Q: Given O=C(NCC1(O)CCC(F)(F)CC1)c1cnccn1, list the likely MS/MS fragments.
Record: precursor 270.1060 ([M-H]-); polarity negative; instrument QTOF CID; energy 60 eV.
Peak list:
79.0303 100
81.0453 8
81.0480 16
93.0359 11
104.0493 7
107.0490 4
108.0214 5
108.0580 11
132.0452 5
135.0464 5
